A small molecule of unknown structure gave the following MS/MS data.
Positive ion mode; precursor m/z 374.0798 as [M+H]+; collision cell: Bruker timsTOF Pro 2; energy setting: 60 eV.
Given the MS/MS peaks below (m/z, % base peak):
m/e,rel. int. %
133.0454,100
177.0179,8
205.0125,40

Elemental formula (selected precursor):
C18H17FN3OS2+
Identify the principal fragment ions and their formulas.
205.0125 C11H6FOS+, 177.0179 C10H6FS+
Calculated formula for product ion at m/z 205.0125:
C11H6FOS+
Neutral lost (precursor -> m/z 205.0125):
C7H11N3S
Neutral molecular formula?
C18H16FN3OS2
What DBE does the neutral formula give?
12
What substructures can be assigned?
amide, aniline nitrogen, benzene ring, piperazine, thiophene, thiazole, aryl fluoride
Compound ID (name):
1-[5-(4-fluorophenyl)thiophene-2-carbonyl]-4-(1,3-thiazol-2-yl)piperazine
SMILES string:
O=C(c1ccc(-c2ccc(F)cc2)s1)N1CCN(c2nccs2)CC1
